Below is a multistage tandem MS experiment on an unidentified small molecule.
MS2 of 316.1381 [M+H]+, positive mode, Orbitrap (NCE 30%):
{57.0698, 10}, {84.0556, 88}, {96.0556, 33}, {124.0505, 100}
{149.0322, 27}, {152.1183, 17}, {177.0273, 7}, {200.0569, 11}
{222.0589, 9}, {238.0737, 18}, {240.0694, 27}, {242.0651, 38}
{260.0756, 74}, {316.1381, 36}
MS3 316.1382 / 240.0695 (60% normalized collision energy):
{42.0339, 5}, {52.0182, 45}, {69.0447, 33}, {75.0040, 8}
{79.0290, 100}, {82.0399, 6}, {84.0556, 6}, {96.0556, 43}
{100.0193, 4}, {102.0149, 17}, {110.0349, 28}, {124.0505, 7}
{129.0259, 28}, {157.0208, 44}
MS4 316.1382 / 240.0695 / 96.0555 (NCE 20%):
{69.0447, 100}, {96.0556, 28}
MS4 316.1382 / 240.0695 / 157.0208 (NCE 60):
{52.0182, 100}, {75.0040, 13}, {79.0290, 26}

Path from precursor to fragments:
C13H17F3N5O+, minus C4H9F gives C9H8F2N5O+, minus C5H2F2N2O gives C4H6N3+
C13H17F3N5O+, minus C4H9F gives C9H8F2N5O+, minus C3H5N3 gives C6H3F2N2O+
Formula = C13H16F3N5O
Smiles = CCCCn1nccc1NC(=O)Cn1ccc(C(F)(F)F)n1
